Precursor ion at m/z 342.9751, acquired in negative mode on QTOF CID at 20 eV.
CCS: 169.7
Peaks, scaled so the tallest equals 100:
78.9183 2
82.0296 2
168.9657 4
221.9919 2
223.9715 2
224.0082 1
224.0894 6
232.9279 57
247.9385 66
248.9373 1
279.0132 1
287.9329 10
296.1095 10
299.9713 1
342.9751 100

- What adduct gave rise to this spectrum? [M-H]-
- Composition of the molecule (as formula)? C12H13BrN2O3S
- SMILES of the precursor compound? C#CCNC(=O)CNS(=O)(=O)c1ccc(Br)cc1C
